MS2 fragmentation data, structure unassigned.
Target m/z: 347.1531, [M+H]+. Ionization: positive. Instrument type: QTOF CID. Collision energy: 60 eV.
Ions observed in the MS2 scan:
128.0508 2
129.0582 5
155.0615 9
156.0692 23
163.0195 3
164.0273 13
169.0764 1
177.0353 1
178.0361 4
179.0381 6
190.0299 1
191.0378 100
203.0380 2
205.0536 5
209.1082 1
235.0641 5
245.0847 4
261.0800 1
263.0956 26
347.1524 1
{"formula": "C19H23ClN2O2", "smiles": "Clc1ccc2nccc(N3CCC(OC4CCOCC4)CC3)c2c1"}
